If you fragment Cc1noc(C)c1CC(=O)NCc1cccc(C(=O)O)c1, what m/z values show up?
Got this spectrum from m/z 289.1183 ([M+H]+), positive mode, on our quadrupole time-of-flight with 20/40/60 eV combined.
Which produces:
271.108	1.00
135.045	0.44
77.039	0.14
107.050	0.08
110.061	0.08
289.119	0.06
79.054	0.06
144.081	0.05
89.039	0.05
91.054	0.04
134.061	0.04
129.070	0.04
156.081	0.03
68.050	0.03
131.073	0.02
106.066	0.02
CCS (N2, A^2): 160.4
